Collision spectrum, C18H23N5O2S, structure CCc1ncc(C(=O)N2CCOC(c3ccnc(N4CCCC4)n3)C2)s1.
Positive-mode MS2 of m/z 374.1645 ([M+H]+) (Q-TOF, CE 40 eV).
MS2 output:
112.022 579 C5H6NS+
114.017 31
139.033 147 C6H7N2S+
140.017 999 C6H6NOS+
142.014 58
150.067 95 C7H8N3O+
162.102 27 C9H12N3+
164.119 61 C9H14N3+
183.059 914 C8H11N2OS+
185.056 62
190.098 106 C10H12N3O+
192.114 532 C10H14N3O+
217.145 26 C12H17N4+
233.140 38 C12H17N4O+
261.135 32 C13H17N4O2+
303.127 63
374.164 66 C18H24N5O2S+
CCS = 192.7
